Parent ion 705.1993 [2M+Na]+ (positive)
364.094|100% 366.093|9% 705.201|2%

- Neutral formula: C14H19N3O5S
- Instrument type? Bruker timsTOF Pro 2
- Collision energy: 20/40/60 eV combined
- CCS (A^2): 256.9
